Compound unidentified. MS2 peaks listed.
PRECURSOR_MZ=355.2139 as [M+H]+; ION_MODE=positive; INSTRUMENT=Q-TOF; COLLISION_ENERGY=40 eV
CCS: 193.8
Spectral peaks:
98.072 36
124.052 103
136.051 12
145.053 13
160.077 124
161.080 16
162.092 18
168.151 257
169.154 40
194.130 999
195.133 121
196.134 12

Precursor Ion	C20H27N4O2+
Fragments	194.130 C10H16N3O+, 168.151 C9H18N3+, 160.077 C10H10NO+, 124.052 C5H6N3O+, 98.072 C4H8N3+
Formula	C20H26N4O2
Smiles	N(C(=O)Cc1c[nH]c2ccc(OC)cc12)c1cc(CCC(C)C)nn1C
Name	2-(5-methoxy-1H-indol-3-yl)-N-[1-methyl-3-(3-methylbutyl)-1H-pyrazol-5-yl]acetamide
